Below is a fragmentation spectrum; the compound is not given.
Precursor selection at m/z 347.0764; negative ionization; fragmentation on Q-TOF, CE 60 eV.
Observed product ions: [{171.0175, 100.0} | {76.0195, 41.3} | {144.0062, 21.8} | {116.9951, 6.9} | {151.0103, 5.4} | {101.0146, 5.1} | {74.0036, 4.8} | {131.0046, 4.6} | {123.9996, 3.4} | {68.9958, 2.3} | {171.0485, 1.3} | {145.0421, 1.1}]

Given [M-H]-, one obtains M = 347.0764 + 1.0073 = 348.0837 Da.
formula_candidates=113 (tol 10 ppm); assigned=C16H11F3N4O2; error=+0.8 ppm; rdbe=12
Breaking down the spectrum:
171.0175 C7H2F3N2-, loss of C9H8N2O2
151.0103 C7HF2N2-, loss of C9H9FN2O2
144.0062 C6HF3N-, loss of C10H9N3O2
101.0146 C6HN2-, loss of C10H9F3N2O2
76.0195 C5H2N-, loss of C11H8F3N3O2
74.0036 C5N-, loss of C11H10F3N3O2
Possible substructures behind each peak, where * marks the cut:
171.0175 *c1cnc(C(F)(F)F)c(C#N)c1
144.0062 *c1cnc(C(F)(F)F)c(*)c1
101.0146 *c1cnc(*)c(C#N)c1
Our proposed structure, N#Cc1cc(C(=O)Nc2cnc3c(c2)COCC3)cnc1C(F)(F)F, matches the formula C16H11F3N4O2.
